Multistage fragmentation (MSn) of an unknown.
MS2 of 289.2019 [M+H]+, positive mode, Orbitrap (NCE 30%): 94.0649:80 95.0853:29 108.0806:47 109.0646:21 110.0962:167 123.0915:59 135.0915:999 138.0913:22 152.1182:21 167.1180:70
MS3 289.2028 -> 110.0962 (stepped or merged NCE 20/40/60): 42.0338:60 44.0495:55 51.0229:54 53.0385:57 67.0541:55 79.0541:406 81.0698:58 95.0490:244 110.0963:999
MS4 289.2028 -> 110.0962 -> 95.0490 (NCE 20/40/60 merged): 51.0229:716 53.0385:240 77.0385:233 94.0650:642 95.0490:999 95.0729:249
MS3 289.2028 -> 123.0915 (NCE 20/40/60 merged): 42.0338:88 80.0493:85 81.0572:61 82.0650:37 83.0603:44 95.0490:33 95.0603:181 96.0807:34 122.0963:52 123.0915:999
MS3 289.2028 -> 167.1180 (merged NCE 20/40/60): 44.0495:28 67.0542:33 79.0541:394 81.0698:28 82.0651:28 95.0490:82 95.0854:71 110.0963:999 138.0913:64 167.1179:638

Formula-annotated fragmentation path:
C16H25N4O+ -(C9H13N3O)-> C7H12N+
C16H25N4O+ -(C9H14N2O)-> C7H11N2+
C16H25N4O+ -(C7H10N2)-> C9H15N2O+
1. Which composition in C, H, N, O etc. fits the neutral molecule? C16H24N4O
2. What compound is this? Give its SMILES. Cn1ncc(C2CC2)c1CNC(=O)C1NCC12CCCC2
